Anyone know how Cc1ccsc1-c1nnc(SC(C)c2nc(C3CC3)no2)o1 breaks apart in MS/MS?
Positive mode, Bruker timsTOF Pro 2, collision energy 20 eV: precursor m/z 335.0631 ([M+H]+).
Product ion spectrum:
strong (>30%): 137.0714 [C7H9N2O+] 198.9997 [C7H7N2OS2+] 335.0635 [C14H15N4O2S2+] 193.0435 167.0276 [C7H7N2OS+]
medium (5-30%): 225.0153 [C9H9N2OS2+] 169.0432 [C7H9N2OS+] 125.0061 165.0122 [C7H5N2OS+] 83.0604 [C4H7N2+] 200.9961 102.0008 165.0483 141.0119 [C5H5N2OS+] 124.0219 141.0481 [C6H9N2S+]
weak (<5%): 302.0844 123.0142 212.0487 155.9939
CCS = 177.2
